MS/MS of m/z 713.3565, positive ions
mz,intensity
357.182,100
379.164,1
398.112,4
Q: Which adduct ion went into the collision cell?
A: [2M+H]+
Q: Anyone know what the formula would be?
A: C20H24N2O4
Q: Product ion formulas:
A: 357.182 C20H25N2O4+
Q: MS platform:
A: Bruker timsTOF Pro 2
Q: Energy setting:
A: 20 eV
Q: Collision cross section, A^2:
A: 253.3
